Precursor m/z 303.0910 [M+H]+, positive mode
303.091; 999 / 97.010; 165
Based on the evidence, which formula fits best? C14H14N4O2S
What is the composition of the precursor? C14H15N4O2S+
Q: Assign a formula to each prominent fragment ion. 97.010 C5H5S+
Does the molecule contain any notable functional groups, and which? pyridine, thiophene, pyrimidine
Annotated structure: Cn1c(=O)c2c(NCc3cccs3)ccnc2n(C)c1=O
MS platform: Orbitrap ID-X
Energy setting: 20% (normalized)
